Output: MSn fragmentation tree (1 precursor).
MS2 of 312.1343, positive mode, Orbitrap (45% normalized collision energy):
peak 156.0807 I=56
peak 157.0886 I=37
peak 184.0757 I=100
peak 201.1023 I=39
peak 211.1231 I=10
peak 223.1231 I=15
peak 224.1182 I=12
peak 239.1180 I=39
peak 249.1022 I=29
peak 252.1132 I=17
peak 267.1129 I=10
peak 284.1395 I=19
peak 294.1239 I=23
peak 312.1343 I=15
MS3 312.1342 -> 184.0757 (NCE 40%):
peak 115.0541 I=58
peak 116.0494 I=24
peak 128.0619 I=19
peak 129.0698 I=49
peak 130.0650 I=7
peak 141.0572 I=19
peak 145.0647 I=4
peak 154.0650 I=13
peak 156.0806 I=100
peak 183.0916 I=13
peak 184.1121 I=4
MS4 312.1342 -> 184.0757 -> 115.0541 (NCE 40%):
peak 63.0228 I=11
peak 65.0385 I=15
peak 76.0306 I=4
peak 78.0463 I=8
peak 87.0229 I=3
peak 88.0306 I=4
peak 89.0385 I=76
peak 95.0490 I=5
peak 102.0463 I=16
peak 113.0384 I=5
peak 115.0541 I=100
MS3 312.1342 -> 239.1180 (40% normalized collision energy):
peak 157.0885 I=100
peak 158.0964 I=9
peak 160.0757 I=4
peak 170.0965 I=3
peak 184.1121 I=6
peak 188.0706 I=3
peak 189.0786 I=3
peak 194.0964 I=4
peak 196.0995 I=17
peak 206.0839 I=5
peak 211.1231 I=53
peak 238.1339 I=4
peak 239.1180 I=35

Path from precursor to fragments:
C17H18N3O3+ -(C5H8N2O2)-> C12H10NO+
C17H18N3O3+ -(C2H3NO2)-> C15H15N2O+
ADDUCT: [M+H]+
FORMULA: C17H17N3O3
SMILES: Cc1ccc2nc(C)cc(C(=O)NC3CCC(=O)NC3=O)c2c1
